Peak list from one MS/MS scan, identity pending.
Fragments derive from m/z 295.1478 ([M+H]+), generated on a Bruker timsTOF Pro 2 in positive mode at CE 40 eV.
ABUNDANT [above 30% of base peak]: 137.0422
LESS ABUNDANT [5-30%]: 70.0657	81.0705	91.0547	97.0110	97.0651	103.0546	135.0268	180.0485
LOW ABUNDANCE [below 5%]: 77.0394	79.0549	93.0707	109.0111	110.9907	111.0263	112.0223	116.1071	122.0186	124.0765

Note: [M+H]+ assumed; M = 295.1478 - 1.0073 = 294.1405 Da.
For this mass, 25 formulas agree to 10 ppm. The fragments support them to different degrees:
C15H22N2O2S +1.1 ppm, 97%
C12H23FN2O3S -2.8 ppm, 31%
C8H19FN8OS +6.3 ppm, 84%
C15H19FN2O3 +8.7 ppm, 31%
C13H21F3N2S +9.4 ppm, 74%
Given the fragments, C15H22N2O2S is the most plausible formula (+1.1 ppm; RDBE 6).
So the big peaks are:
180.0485 C9H10NOS+, loss of C6H13NO
137.0422 C8H9S+, loss of C7H14N2O2
135.0268 C8H7S+, loss of C7H16N2O2
97.0651 C6H9O+, loss of C9H14N2OS
97.0110 C5H5S+, loss of C10H18N2O2
81.0705 C6H9+, loss of C9H14N2O2S
70.0657 C4H8N+, loss of C11H15NO2S; pyrrolinium (proline/pyrrolidine immonium)
The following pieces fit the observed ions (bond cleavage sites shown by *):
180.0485 *C(=O)N1CCCC1c1cccs1
137.0422 *CCCC(*)c1cccs1
135.0268 *CCCC(*)c1cccs1
97.0651 *CCC1CCCO1
Final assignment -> N-[2-(oxolan-2-yl)ethyl]-2-(thiophen-2-yl)pyrrolidine-1-carboxamide, C15H22N2O2S, O=C(NCCC1CCCO1)N1CCCC1c1cccs1
